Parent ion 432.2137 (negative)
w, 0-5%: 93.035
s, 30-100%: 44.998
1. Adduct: [M+HCOO]-
2. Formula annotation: C21H29N3O4
3. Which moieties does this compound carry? amide, lactam, benzene ring, piperidine, piperazine
4. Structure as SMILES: CC1(C)C(=O)NCCN1C(=O)C1CCCN(C(=O)CCOc2ccccc2)C1
5. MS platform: Orbitrap ID-X
6. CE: merged NCE 15/20/60
